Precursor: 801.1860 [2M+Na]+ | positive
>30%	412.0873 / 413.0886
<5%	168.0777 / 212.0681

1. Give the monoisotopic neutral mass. 389.0987
2. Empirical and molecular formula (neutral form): C19H14F3N3O3
3. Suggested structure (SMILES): O=C(O)C1CN(Cc2nc(-c3cc(F)c(F)c(F)c3)no2)Cc2ccccc21
4. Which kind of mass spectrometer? Bruker timsTOF Pro 2
5. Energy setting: 60 eV
6. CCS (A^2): 243.2
